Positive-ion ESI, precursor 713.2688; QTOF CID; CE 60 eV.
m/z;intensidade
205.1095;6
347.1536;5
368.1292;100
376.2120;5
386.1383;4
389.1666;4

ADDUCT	[2M+Na]+
FORMULA	C17H17F2N5O
PRECURSOR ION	C34H34F4N10NaO2+
